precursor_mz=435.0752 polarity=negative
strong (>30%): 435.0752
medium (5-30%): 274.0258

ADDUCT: [M-H]-
FORMULA: C23H17ClN2O5
SMILES: COc1ccc(OC)c(NC(=O)c2ccc3c(c2)C(=O)N(c2ccc(Cl)cc2)C3=O)c1
INSTRUMENT: Orbitrap ID-X
COLLISION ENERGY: NCE 20
